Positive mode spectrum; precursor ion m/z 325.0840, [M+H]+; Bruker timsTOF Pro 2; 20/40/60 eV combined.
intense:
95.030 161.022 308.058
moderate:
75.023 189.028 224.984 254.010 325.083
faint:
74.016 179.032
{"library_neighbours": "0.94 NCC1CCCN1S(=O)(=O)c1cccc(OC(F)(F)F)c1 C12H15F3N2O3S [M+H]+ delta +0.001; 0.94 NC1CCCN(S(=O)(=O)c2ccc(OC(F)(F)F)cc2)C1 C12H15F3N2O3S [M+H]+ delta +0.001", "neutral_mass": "324.0755", "formula": "C12H15F3N2O3S", "fragments": "308.058 C12H13F3NO3S+; 254.010 C8H7F3NO3S+; 161.022 C7H4F3O+", "smiles": "NC1CCCN(S(=O)(=O)c2cccc(OC(F)(F)F)c2)C1", "name": "1-[3-(trifluoromethoxy)benzenesulfonyl]piperidin-3-amine"}
